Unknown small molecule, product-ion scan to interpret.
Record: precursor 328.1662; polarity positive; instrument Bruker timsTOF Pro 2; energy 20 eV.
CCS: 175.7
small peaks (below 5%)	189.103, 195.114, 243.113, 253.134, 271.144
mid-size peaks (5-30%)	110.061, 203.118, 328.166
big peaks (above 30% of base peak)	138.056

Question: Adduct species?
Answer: [M+H]+
Question: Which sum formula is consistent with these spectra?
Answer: C18H21N3O3
Question: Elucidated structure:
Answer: CNC(=O)c1ccc(CN(C)C2CCN(c3ccccc3)C2=O)o1
